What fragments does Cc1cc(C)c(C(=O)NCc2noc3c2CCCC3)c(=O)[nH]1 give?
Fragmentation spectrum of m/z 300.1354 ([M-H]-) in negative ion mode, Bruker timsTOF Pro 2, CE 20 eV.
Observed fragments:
m=122.060 i=100; m=300.135 i=89; m=282.125 i=9; m=177.067 i=8
Ion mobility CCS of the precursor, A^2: 175.0
